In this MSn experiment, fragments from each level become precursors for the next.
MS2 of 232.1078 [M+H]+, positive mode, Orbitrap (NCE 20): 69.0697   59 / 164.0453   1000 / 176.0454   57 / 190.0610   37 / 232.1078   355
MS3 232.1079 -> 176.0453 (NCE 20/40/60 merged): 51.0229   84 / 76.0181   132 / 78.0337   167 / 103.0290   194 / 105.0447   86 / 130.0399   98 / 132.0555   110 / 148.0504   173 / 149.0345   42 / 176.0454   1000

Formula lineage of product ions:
C12H14N3O2+ -(C4H8)-> C8H6N3O2+
Provide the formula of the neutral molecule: C12H13N3O2. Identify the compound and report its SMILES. CC(C1CC1)n1ncc2cc(C(=O)O)cnc21.
